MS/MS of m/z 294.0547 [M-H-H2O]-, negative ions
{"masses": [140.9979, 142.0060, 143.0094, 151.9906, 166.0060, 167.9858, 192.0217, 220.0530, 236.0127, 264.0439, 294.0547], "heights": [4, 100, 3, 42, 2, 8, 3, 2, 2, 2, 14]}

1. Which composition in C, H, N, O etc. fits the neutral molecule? C14H16ClNO5
2. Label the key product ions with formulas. 167.9858 C7H3ClNO2-; 151.9906 C7H3ClNO-; 142.0060 C6H5ClNO-
3. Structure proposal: O=C(O)CC1(C(=O)Nc2cccc(Cl)c2O)CCOCC1
4. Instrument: Bruker timsTOF Pro 2
5. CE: 40 eV
6. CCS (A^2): 165.7
